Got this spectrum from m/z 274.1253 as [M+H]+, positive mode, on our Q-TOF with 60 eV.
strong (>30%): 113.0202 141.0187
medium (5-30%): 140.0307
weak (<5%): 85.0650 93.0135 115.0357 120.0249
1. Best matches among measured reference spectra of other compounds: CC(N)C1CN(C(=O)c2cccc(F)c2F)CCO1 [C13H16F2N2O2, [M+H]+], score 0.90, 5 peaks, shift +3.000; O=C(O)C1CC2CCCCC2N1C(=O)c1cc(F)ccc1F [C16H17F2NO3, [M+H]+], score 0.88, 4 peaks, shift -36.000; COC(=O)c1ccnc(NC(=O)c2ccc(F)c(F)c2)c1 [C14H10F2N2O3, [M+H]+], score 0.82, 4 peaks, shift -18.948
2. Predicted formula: C13H17F2NO3
3. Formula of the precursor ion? C13H18F2NO3+
4. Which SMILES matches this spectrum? N(C(=O)c1ccc(F)c(F)c1)C(C)(CCO)COC
